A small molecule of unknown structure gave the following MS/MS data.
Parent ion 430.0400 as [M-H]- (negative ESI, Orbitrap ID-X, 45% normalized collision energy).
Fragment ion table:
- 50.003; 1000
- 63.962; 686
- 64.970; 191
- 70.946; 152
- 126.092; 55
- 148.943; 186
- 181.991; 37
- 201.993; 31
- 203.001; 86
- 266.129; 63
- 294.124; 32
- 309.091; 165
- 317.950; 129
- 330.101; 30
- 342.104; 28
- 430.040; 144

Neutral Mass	431.0473
Precursor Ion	C17H18Cl2N3O4S-
Fragments	317.950 C10H6Cl2N3O3S-; 203.001 C10H4ClN2O-; 126.092 C7H12NO-; 64.970 HO2S-; 63.962 O2S-
Formula	C17H19Cl2N3O4S
Rdbe	9
Groups	alcohol; sulfonamide; benzene ring; aryl chloride
Smiles	O=c1c(Cl)c(Cl)cnn1-c1ccc(S(=O)(=O)NC2CCC(CO)CC2)cc1
